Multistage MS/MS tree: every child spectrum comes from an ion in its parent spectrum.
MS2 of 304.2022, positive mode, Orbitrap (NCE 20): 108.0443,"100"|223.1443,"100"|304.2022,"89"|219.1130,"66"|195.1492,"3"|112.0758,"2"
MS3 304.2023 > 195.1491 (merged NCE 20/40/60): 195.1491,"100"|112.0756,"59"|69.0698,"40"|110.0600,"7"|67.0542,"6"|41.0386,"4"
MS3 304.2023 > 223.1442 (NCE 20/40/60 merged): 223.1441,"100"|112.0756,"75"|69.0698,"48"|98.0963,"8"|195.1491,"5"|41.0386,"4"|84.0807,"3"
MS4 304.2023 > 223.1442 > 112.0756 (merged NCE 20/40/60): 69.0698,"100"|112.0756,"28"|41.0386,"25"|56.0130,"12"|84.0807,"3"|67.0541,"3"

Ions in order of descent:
C17H26N3O2+ -(C6H7NO)-> C11H19N2O+
C17H26N3O2+ -(C5H7N)-> C12H19N2O2+ -(C6H9NO)-> C6H10NO+
Which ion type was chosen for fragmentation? [M+H]+. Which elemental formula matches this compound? C17H25N3O2. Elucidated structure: Cn1cccc1C(=O)N1CCC(C(=O)N2CCCCC2)CC1.
